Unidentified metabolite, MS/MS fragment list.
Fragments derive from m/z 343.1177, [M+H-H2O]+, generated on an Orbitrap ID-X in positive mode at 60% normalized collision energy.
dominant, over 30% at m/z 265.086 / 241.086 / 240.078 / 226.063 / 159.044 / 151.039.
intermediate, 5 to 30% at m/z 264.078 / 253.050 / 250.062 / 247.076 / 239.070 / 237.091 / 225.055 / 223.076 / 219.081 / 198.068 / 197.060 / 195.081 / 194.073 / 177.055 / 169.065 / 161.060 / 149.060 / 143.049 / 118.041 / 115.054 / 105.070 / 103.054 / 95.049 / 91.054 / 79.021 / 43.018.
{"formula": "C19H20O7", "class": "Organoheterocyclic compounds / Benzofurans", "smiles": "COC(=O)C1C(CC(C)=O)C=CC(O)C12Oc1cc(C)cc(O)c1C2=O"}
